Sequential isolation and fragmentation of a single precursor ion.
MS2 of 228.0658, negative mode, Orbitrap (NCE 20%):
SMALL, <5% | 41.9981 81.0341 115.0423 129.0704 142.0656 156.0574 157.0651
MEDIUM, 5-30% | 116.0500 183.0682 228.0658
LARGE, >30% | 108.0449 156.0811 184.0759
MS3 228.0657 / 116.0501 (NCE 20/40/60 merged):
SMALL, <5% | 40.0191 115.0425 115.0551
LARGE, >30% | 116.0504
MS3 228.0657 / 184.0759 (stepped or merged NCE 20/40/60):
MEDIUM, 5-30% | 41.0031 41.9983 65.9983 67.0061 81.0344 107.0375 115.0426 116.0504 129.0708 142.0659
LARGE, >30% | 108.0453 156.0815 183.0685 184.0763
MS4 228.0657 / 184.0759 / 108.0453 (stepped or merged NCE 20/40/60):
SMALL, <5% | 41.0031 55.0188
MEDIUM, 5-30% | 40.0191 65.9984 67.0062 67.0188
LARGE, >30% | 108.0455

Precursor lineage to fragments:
C13H10NO3-, minus C5H4O3 gives C8H6N-
C13H10NO3-, minus CO2 gives C12H10NO-, minus C6H4 gives C6H6NO-
Which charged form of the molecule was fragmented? [M-H]-. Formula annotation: C13H11NO3. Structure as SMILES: O=C(O)c1c(-c2ccccc2)noc1C1CC1.
